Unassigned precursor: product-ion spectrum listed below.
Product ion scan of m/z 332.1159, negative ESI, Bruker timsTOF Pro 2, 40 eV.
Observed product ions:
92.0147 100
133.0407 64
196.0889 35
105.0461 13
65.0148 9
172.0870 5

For [M-H]- the neutral molecule weighs 332.1159 + 1.0073 = 333.1232.
Elemental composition C18H15N5O2 (+1.8 ppm, RDBE 14), picked from 57 formulas within 10 ppm.
The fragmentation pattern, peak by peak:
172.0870 C10H10N3-, loss of C8H4N2O2
133.0407 C7H5N2O-, loss of C11H9N3O
105.0461 C6H5N2-, loss of C12H9N3O2
65.0148 C3HN2-, loss of C15H13N3O2
Which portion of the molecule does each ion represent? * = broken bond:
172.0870 *Nc1cccc(-c2ccnn2C)c1
133.0407 *c1cc(-c2ccco2)[nH]n1
Structure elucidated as Cn1nccc1-c1cccc(NC(=O)c2cc(-c3ccco3)[nH]n2)c1; its formula is C18H15N5O2.
